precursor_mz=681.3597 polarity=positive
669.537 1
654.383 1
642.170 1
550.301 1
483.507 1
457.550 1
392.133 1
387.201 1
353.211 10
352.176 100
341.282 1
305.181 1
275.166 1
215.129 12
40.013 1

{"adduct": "[2M+Na]+", "formula": "C17H23N5O2", "name": "3-{[1-(1,3-dimethyl-1H-pyrazole-4-carbonyl)pyrrolidin-3-yl]oxy}-N,N-dimethylpyridin-2-amine", "smiles": "Cc1nn(C)cc1C(=O)N1CCC(Oc2cccnc2N(C)C)C1", "instrument": "Bruker timsTOF Pro 2", "collision_energy": "40 eV", "ccs": "252.4"}
